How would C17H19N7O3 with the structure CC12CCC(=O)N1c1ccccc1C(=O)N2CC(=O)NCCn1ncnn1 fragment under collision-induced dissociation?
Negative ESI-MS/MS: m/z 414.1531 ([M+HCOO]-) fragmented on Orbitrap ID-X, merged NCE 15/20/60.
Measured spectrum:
strong (>30%): 69.020 [CHN4-] 368.148 [C17H18N7O3-]
medium (5-30%): 44.998
weak (<5%): 42.010
